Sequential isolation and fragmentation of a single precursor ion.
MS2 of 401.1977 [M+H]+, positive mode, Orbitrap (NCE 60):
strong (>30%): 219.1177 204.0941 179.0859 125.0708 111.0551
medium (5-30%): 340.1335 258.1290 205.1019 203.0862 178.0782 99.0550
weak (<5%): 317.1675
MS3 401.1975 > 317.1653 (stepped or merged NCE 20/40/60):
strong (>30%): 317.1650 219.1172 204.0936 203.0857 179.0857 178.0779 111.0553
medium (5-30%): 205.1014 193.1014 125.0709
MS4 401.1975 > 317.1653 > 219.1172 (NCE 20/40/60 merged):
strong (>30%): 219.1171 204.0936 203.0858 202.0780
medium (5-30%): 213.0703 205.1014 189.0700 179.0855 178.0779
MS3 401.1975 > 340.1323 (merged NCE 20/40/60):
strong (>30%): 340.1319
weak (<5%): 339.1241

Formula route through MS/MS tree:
C24H25N4O2+ -(C3H4N2O)-> C21H21N2O+ -(C4H6N2O)-> C17H15+
C24H25N4O2+ -(CH7N3)-> C23H18NO2+
Formula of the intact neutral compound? C24H24N4O2. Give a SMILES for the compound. N#CC1=C(N)Oc2n[nH]c(C)c2C1(c1cc(CO)cc(-c2ccccc2)c1)C(C)C. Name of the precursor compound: SHIN1.
